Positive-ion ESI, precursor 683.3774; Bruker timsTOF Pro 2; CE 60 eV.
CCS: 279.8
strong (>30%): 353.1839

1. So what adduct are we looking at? [2M+Na]+
2. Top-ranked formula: C19H26N2O3
